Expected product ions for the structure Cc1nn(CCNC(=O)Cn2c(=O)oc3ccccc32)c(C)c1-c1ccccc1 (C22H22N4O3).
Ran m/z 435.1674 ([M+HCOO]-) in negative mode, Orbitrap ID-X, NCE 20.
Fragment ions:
**> 30 %** 389.1620 [C22H21N4O3-]
**5–30 %** 148.0397 [C8H6NO2-], 44.9976
